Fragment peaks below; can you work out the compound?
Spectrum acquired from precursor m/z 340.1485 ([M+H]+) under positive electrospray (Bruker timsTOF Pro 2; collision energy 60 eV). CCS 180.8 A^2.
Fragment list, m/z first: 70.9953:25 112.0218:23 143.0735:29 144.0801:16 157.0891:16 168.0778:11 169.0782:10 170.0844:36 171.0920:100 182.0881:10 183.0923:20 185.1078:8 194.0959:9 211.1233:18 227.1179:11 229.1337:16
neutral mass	339.1405
precursor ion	C19H22N3OS+
fragments	229.1337 C14H17N2O+, 211.1233 C14H15N2+, 183.0923 C12H11N2+, 171.0920 C11H11N2+, 170.0844 C11H10N2+, 144.0801 C10H10N+, 143.0735 C10H9N+, 112.0218 C5H6NS+
formula	C19H21N3OS
rdbe	11
groups	aniline nitrogen; benzene ring; pyridine; pyrrolidine; thiazole
smiles	Cc1cc(N2CCC(OCc3csc(C)n3)C2)c2ccccc2n1
name	2-methyl-4-{3-[(2-methyl-1,3-thiazol-4-yl)methoxy]pyrrolidin-1-yl}quinoline
